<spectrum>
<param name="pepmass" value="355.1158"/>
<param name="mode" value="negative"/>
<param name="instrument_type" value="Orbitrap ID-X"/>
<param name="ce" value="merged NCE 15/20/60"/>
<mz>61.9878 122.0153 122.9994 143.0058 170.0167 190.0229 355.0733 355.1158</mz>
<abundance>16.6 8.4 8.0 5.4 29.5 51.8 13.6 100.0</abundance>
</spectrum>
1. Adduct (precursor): [M+Cl]-
2. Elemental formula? C13H19F3N4O2
3. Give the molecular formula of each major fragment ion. 190.0229 C6H3F3N3O-, 170.0167 C6H2F2N3O-, 122.0153 C5HFN3-
4. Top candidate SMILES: CC1(C)CC(NC(=O)Nc2cnn(CC(F)(F)F)c2)CCO1
